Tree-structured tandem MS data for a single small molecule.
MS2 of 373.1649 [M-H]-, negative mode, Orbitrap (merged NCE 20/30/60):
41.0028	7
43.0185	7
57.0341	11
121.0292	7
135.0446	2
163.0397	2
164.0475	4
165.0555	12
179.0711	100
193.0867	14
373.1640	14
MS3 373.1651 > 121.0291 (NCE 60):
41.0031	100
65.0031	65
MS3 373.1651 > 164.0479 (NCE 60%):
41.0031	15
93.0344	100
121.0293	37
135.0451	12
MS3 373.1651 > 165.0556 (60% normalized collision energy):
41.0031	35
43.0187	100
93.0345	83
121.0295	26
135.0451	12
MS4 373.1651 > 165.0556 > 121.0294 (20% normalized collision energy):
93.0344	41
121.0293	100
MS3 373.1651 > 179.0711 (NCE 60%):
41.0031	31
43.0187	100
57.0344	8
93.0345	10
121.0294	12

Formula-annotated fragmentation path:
C21H25O6- -(C14H20O4)-> C7H5O2-
C21H25O6- -(C12H17O3)-> C9H8O3-
C21H25O6- -(C12H16O3)-> C9H9O3- -(C2H4O)-> C7H5O2-
C21H25O6- -(C11H14O3)-> C10H11O3-
- Which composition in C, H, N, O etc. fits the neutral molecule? C21H26O6
- npclassifier: Shikimates and Phenylpropanoids; Diarylheptanoids; Linear diarylheptanoids
- Identify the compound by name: (5S)-5-hydroxy-1,7-bis(4-hydroxy-3-methoxyphenyl)heptan-3-one
- Structure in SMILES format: O=C(CCc1ccc(O)c(OC)c1)CC(O)CCc1ccc(O)c(OC)c1
- Common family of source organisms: Zingiberaceae
